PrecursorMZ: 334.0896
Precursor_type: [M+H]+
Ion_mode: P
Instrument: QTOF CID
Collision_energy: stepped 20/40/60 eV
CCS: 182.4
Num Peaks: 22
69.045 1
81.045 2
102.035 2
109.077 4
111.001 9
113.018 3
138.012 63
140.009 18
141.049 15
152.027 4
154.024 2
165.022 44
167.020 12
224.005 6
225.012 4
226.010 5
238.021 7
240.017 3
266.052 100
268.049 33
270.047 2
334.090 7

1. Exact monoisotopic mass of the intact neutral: 333.0815
2. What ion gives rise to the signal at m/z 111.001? C4H3N2S+
3. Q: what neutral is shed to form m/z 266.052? C3H4N2
4. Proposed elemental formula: C15H16ClN5S
5. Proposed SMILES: Cn1c(SCCCn2ccnc2)nnc1-c1cccc(Cl)c1
